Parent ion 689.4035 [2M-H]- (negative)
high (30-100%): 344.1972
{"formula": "C19H27N3O3", "fragments": "344.1972 C19H26N3O3-", "rdbe": "8", "instrument": "Bruker timsTOF Pro 2", "collision_energy": "40 eV", "ccs": "268.3"}
